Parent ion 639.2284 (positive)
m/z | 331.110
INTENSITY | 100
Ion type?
[2M+Na]+
Give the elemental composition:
C15H20N2O3S
Instrument:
Bruker timsTOF Pro 2
Which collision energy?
20/40/60 eV combined
CCS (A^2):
259.9
